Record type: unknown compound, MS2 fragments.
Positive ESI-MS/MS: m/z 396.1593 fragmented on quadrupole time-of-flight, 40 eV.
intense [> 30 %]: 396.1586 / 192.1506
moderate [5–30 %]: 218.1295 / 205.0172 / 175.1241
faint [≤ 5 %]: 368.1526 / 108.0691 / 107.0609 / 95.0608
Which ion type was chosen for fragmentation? [M+H]+. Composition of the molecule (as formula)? C21H22ClN5O. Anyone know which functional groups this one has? amide; aniline nitrogen; benzene ring; pyridine; piperidine; pyrazole; aryl chloride. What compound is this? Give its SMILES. O=C(NCC1CCN(c2ccncc2)CC1)c1cc(-c2ccccc2Cl)[nH]n1.
